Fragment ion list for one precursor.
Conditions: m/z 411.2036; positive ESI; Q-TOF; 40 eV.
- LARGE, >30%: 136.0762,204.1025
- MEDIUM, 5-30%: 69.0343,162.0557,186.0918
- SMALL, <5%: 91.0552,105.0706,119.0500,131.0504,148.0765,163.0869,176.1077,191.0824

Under [M+H]+, neutral M equals 411.2036 - 1.0073 = 410.1963 Da.
Within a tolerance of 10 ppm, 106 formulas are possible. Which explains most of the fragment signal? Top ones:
C19H27FN4O5 -0.5 ppm, 100%
C15H26N10O2S +0.6 ppm, 100%
C20H31N2O5P -1.8 ppm, 100%
C21H31ClN2O4 -2.2 ppm, 100%
C22H26N4O4 +2.2 ppm, 100%
Equal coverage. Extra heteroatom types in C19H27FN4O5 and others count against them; C22H26N4O4 stands (+2.2 ppm, RDBE 12).
Going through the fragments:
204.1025 C12H14NO2+, loss of C10H13N3O2
186.0918 C12H12NO+, loss of C10H15N3O3
176.1077 C11H14NO+, loss of C11H13N3O3
162.0557 C9H8NO2+, loss of C13H19N3O2
148.0765 C9H10NO+, loss of C13H17N3O3
136.0762 C8H10NO+, loss of C14H17N3O3
69.0343 C4H5O+, loss of C18H22N4O3
Here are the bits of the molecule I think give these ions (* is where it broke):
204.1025 *C(C)c1ccc2c(c1)OC(CC)C(=O)N2
162.0557 *CC1Oc2cc(*)ccc2NC1=O
148.0765 *Cc1ccc(CC(N)=O)cc1
136.0762 *c1ccc(CC(N)=O)cc1
The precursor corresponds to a C22H26N4O4 species with structure CCC1Oc2cc(C(C)NC(=O)NCc3ccc(CC(N)=O)cc3)ccc2NC1=O.
